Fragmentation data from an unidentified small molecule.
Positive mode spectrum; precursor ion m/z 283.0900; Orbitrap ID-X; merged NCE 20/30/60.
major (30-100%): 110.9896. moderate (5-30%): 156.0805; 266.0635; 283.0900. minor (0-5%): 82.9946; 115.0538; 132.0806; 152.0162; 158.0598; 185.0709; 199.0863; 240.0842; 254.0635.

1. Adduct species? [M+H-H2O]+
2. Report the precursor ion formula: C16H15N2OS+
3. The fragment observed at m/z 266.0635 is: C16H12NOS+
4. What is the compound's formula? C16H16N2O2S
5. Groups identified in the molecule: amide, alcohol, benzene ring, indole, thiophene
6. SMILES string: Cn1ccc2cc(C(O)CNC(=O)c3ccsc3)ccc21
